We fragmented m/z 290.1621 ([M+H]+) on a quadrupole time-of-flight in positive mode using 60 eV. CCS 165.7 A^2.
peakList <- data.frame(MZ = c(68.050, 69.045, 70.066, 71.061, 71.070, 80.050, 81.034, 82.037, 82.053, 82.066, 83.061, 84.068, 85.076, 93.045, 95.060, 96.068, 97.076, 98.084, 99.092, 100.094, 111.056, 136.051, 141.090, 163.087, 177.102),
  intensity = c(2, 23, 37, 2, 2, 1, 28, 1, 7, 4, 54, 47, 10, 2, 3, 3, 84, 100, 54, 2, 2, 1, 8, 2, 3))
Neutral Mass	289.1539
Precursor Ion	C14H20N5O2+
Formula	C14H19N5O2
Name	N-[(furan-3-yl)methyl]-3-(1H-imidazol-2-yl)-4-methylpiperazine-1-carboxamide
Smiles	CN1CCN(C(=O)NCc2ccoc2)CC1c1ncc[nH]1
